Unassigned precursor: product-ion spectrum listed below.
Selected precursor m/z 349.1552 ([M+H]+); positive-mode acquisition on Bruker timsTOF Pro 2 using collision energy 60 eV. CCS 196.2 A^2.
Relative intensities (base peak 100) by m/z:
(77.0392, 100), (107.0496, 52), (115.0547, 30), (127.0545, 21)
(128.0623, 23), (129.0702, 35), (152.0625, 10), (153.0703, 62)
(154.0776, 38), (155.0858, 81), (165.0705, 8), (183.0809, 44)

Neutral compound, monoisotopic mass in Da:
348.1474
What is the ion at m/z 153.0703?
C12H9+
Molecular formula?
C21H20N2O3
Structure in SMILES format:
Cc1cc(=O)c(C(=O)NCc2ccc(Oc3ccccc3)cc2)cn1C
